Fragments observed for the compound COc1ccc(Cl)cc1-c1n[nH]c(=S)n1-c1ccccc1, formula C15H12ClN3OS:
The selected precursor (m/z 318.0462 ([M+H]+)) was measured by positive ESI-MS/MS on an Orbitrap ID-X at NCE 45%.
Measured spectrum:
302.015 [100.0] [C14H9ClN3OS+]
303.023 [88.0] [C14H10ClN3OS+]
318.046 [54.4] [C15H13ClN3OS+]
286.020 [16.6] [C14H9ClN3S+]
150.024 [12.2]
167.013 [10.6]
168.021 [8.7]
117.044 [5.8]
93.057 [5.4]
230.037 [5.2]
118.052 [4.9]
136.021 [4.3]
151.032 [4.3]
259.063 [3.7]
268.054 [3.6] [C14H10N3OS+]
244.041 [3.5]
